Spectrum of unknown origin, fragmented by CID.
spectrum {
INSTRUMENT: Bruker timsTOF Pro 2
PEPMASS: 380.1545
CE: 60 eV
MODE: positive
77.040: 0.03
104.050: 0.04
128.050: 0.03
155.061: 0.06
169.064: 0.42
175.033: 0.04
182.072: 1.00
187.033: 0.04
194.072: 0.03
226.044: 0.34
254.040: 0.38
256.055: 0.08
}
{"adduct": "[M+H]+", "formula": "C20H21N5OS", "smiles": "CN1CC2CN(C(=O)c3csc(-c4cnn(-c5ccccc5)c4)n3)CC2C1"}
